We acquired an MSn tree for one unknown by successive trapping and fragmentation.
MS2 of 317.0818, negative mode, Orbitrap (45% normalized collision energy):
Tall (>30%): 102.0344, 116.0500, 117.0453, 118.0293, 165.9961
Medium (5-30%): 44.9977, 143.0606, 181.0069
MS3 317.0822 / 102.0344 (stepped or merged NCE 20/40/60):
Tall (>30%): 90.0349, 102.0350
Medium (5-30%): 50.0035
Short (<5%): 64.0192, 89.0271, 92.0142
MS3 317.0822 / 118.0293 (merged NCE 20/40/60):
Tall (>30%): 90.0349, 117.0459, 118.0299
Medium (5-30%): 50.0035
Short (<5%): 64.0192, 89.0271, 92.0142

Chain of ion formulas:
C13H13N6O2S-, minus C6H9N5O2S gives C7H4N-
adduct	[M-H]-
formula	C13H14N6O2S
smiles	N#Cc1ccc(S(=O)(=O)NC2CCc3nnnn3CC2)cc1
name	4-cyano-N-{5H,6H,7H,8H,9H-[1,2,3,4]tetrazolo[1,5-a]azepin-7-yl}benzene-1-sulfonamide
